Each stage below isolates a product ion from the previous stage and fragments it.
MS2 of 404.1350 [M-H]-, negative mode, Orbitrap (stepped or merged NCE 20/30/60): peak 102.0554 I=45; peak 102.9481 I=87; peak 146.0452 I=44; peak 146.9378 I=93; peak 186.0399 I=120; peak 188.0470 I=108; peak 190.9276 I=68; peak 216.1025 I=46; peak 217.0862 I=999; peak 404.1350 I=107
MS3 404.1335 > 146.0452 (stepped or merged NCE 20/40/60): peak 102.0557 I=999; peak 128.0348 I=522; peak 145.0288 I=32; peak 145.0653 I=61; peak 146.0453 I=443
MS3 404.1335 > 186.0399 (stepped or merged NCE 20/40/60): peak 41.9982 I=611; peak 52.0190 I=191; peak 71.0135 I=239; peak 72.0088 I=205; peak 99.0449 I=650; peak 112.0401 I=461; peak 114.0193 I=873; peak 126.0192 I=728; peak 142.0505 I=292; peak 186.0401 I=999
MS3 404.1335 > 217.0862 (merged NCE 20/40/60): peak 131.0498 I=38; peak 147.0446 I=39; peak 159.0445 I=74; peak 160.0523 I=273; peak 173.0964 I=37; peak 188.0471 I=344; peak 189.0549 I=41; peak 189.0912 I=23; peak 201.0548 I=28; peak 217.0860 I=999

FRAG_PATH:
C20H22NO8- -(C15H14O4)-> C5H8NO4-
C20H22NO8- -(C13H14O3)-> C7H8NO5-
C20H22NO8- -(C7H9NO5)-> C13H13O3-
- From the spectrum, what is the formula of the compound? C20H23NO8
- SMILES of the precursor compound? CCCc1cc(=O)oc2c(C)c(OCC(=O)NC(CCC(=O)O)C(=O)O)ccc12
- What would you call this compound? EiM07-16914
